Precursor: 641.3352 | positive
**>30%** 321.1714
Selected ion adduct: [2M+H]+. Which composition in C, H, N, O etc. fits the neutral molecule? C19H20N4O. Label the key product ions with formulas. 321.1714 C19H21N4O+. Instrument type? Bruker timsTOF Pro 2. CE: 20 eV. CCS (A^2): 239.3.
